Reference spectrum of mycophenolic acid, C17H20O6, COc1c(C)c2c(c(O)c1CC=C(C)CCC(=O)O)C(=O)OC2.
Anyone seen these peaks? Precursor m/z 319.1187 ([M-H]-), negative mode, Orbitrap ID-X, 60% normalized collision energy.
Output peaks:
**above 30% of base peak** 191.0343 [C10H7O4-]	205.0499 [C11H9O4-]
**5-30%** 119.0496 [C8H7O-]	133.0652 [C9H9O-]	161.0603 [C10H9O2-]	163.0405	173.0602 [C11H9O2-]	187.0759 [C12H11O2-]	201.0914 [C13H13O2-]	203.0341	231.0645 [C13H11O4-]	245.0800 [C14H13O4-]
